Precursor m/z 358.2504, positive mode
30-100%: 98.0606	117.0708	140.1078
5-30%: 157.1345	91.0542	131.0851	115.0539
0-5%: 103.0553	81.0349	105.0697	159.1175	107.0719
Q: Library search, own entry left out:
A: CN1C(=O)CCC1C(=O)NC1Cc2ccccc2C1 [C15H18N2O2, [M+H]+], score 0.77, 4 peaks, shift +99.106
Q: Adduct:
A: [M+H]+
Q: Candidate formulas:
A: C14H31N9S (+2.3 ppm), C12H33FN7O2P (+3.9 ppm), C21H31N3O2 (+4.2 ppm), C11H29F2N9O2 (+5.3 ppm); 21 CHNOPSFCl formulas within 10 ppm
Q: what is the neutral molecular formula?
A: C21H31N3O2
Q: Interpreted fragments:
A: 157.1345 C8H17N2O+, 140.1078 C8H14NO+, 131.0851 C10H11+, 117.0708 C9H9+, 115.0539 C9H7+, 103.0553 C8H7+, 98.0606 C5H8NO+, 91.0542 C7H7+
Q: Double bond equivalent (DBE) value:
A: 8
Q: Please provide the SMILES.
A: c1cccc2c1CCC(CNC(=O)NCC1CC(=O)N(CCC)C1)CC2
Q: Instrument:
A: Bruker timsTOF Pro 2
Q: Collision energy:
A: 60 eV
Q: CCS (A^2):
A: 182.4
